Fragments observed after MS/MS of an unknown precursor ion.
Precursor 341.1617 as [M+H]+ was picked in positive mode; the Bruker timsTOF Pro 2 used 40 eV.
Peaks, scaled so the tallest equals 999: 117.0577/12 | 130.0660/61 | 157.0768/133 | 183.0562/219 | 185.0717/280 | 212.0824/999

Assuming [M+H]+, what neutral mass results? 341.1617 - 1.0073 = 340.1544 Da.
Only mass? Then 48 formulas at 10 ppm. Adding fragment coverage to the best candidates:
C10H22ClFN8O2 +1.8 ppm, 89%
C18H20N4O3 +2.6 ppm, 100%
C13H26F2N4S2 -6.7 ppm, 89%
C18H20N4O3 accounts for the largest share of fragment intensity and is selected (+2.6 ppm, RDBE 11).
Major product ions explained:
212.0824 C12H10N3O+, loss of C6H11NO2
185.0717 C11H9N2O+, loss of C7H12N2O2
183.0562 C11H7N2O+, loss of C7H14N2O2
157.0768 C10H9N2+, loss of C8H12N2O3
Here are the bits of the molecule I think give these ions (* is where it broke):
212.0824 *CN1Cc2c(cnn2-c2ccccc2)C1=O
185.0717 *Cc1c(C(*)=O)cnn1-c1ccccc1
183.0562 *Cc1c(C(*)=O)cnn1-c1ccccc1
157.0768 *Cc1c(*)cnn1-c1ccccc1
Conclusion: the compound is O=C(CN1Cc2c(cnn2-c2ccccc2)C1=O)NC1CC(CO)C1, formula C18H20N4O3.
